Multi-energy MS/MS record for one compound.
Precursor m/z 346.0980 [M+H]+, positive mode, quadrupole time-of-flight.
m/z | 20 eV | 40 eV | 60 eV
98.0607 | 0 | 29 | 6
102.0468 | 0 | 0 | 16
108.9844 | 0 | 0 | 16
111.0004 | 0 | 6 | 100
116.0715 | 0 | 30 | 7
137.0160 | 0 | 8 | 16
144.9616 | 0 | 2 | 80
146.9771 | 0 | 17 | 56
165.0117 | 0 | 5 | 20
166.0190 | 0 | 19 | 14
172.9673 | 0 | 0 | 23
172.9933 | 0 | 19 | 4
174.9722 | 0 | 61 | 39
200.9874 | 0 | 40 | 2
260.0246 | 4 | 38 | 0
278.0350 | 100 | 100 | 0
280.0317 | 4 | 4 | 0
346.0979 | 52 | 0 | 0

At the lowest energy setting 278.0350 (C11H14Cl2NO3+) is the base peak; at the highest, 111.0004 (C6H4Cl+) is.
- Assign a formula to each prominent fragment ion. 278.0350 C11H14Cl2NO3+; 260.0246 C11H12Cl2NO2+; 200.9874 C9H7Cl2O+; 174.9722 C7H5Cl2O+; 172.9933 C8H7Cl2+; 165.0117 C9H6ClO+; 146.9771 C6H5Cl2+; 144.9616 C6H3Cl2+
- Molecular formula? C16H21Cl2NO3
- Can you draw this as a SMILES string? OC(CNC1COC2(CCC2)C1)COc1cccc(Cl)c1Cl
